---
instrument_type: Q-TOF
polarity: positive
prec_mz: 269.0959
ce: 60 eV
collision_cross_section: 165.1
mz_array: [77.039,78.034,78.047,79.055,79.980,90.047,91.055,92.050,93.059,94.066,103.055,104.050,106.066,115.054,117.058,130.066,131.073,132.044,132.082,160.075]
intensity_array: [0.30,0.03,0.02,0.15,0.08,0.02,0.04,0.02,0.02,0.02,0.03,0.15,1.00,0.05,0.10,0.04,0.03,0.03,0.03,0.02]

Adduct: [M+H]+
Formula: C12H16N2O3S
Fragments: 106.066 C7H8N+; 104.050 C7H6N+; 77.039 C6H5+
Rdbe: 6
Smiles: N(CC)S(=O)(=O)c1ccc(N2CCCC2=O)cc1
